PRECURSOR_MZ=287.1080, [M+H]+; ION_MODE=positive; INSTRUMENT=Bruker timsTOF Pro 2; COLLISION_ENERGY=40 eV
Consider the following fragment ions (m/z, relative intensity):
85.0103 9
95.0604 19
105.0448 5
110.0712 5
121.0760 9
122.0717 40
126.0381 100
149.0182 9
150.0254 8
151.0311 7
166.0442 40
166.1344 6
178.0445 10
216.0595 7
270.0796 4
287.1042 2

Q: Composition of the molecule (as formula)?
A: C13H14N6S
Q: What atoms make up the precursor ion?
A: C13H15N6S+
Q: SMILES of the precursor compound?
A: Cc1csc2ncnc(N3Cc4c(N)nn(C)c4C3)c12
